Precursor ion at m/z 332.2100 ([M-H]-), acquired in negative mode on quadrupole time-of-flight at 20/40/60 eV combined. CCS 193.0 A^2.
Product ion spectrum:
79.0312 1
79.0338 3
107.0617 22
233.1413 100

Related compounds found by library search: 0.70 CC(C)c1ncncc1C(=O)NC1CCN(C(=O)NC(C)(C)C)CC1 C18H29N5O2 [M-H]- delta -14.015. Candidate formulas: C17H27N5O2 (+2.4 ppm), C15H32N3O3P (-2.6 ppm), C17H35NOS2 (+3.8 ppm), C16H31NO6 (+6.4 ppm), C12H25F2N9 (-8.5 ppm); 13 CHNOPSFCl formulas within 10 ppm. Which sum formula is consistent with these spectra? C17H27N5O2. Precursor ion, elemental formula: C17H26N5O2-. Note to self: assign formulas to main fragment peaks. 233.1413 C12H17N4O-; 107.0617 C6H7N2-. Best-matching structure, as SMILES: C(=O)(NC(C)(C)C)N1CCC(NC(=O)c2cncnc2CC)CC1.
